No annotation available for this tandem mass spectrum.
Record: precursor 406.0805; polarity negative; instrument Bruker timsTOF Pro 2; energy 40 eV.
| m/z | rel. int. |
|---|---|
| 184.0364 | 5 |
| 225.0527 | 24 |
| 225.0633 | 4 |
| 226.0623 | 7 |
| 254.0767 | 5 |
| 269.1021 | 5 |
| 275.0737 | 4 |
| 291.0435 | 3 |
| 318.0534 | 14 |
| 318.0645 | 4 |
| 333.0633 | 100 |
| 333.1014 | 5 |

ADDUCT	[M+HCOO]-
FORMULA	C13H14F3N5O2S
GROUPS	sulfonamide; benzene ring; pyrazole; trifluoromethyl
SMILES	c1(C(F)(F)F)cc(-n2cc(S(=O)(=O)N(C)C)cn2)ccc1C(=N)N
